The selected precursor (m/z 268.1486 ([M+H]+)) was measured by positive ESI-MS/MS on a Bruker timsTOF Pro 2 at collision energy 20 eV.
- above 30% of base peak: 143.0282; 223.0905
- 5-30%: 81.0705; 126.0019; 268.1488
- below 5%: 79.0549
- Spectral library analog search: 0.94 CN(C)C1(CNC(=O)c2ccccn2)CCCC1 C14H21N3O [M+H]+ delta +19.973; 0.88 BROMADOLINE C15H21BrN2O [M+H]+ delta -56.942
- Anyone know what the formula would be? C13H21N3OS
- Rings/DBs: 5
- Proposed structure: Cc1cc(C(=O)NC2CCC(N(C)C)CC2)ns1
